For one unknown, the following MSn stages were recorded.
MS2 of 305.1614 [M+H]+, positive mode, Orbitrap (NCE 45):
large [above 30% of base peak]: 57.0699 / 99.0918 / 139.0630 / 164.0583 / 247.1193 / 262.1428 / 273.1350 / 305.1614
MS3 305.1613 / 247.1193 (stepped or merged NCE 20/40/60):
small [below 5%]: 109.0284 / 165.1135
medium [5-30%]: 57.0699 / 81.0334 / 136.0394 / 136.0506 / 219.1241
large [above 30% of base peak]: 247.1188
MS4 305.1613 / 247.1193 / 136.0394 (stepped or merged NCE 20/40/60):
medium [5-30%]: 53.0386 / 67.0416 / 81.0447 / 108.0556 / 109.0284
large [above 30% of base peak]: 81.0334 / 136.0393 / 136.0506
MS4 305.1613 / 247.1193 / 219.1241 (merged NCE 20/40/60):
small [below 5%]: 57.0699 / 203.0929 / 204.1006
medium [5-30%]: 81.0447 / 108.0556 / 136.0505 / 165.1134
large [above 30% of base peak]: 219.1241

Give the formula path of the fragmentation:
C15H21N4O3+, minus C3H6O gives C12H15N4O2+, minus C5H9N3 gives C7H6NO2+
C15H21N4O3+, minus C3H6O gives C12H15N4O2+, minus CO gives C11H15N4O+
formula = C15H20N4O3
smiles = COc1ccc(OC)c(Nc2nc(=O)c(C(C)(C)C)n[nH]2)c1
